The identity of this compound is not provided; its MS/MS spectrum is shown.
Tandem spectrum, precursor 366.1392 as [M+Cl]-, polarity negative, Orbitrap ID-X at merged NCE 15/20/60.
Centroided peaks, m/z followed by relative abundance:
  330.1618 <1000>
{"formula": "C18H22FN3O2", "groups": "methoxy, benzene ring, pyrimidine, aryl fluoride", "smiles": "COc1ccc2c(NC3CCOC4(CCCC4)C3)ncnc2c1F"}
